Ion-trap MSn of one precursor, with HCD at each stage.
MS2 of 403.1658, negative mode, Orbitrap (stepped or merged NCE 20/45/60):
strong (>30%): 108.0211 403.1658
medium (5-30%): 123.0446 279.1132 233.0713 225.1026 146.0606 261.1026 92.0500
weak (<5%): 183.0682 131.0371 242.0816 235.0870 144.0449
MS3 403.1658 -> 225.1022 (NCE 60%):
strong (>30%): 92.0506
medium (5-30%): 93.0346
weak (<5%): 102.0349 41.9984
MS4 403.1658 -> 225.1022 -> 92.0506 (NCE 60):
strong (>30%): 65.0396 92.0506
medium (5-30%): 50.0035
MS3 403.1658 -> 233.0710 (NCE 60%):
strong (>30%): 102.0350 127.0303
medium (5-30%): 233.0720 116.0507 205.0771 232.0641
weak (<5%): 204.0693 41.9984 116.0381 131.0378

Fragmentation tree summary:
C24H23N2O4- -(C10H10O3)-> C14H13N2O- -(C8H7NO)-> C6H6N-
C24H23N2O4- -(C9H14O3)-> C15H9N2O-
What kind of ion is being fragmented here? [M-H]-
Which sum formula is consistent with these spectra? C24H24N2O4
SMILES: COc1ccc(OC(C)C(=O)Nc2ccccc2C(=O)NCc2ccccc2)cc1
